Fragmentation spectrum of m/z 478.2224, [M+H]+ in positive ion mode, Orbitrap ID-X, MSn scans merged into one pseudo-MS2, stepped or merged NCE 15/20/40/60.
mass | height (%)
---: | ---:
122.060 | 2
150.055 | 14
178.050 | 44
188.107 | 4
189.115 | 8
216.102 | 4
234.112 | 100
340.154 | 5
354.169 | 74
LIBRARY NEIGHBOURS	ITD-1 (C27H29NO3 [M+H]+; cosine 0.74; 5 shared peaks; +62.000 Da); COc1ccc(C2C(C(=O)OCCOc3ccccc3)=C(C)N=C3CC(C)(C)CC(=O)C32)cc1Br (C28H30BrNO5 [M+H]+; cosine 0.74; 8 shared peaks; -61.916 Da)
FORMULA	C28H31NO6
RDBE	14
SMILES	COc1ccc(C2C(C(=O)OCCOc3ccccc3)=C(C)NC3=C2C(=O)CC(C)(C)C3)cc1O
